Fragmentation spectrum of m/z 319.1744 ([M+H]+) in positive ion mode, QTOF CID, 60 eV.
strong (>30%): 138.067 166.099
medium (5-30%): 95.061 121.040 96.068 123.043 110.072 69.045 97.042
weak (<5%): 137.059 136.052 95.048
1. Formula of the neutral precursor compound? C14H21F3N4O
2. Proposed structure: C1CC1C(C)(NC(=O)Nc1c(C)nn(CC)c1C)C(F)(F)F
3. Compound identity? 3-(2-cyclopropyl-1,1,1-trifluoropropan-2-yl)-1-(1-ethyl-3,5-dimethyl-1H-pyrazol-4-yl)urea
